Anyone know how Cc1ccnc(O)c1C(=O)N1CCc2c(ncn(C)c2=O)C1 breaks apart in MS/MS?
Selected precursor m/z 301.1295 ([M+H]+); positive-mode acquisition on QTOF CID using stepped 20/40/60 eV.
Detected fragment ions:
80.0494 13 C5H6N+
108.0449 5 C6H6NO+
136.0398 100 C7H6NO2+
137.0719 3 C7H9N2O+
166.0992 19 C8H12N3O+
301.1294 6 C15H17N4O3+
